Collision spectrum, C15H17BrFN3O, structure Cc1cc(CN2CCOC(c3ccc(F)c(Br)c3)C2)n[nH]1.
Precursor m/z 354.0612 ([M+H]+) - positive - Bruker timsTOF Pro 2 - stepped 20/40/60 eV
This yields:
S (30-100%):
95.061 [C5H7N2+], 354.062 [C15H18BrFN3O+]
M (5-30%):
148.056 [C9H7FN+], 260.008 [C10H12BrFNO+], 293.008 [C13H11BrFN2+]
W (0-5%):
122.053 [C8H7F+], 137.064, 138.103 [C7H12N3+], 214.090 [C13H11FN2+], 227.982 [C9H8BrFN+]
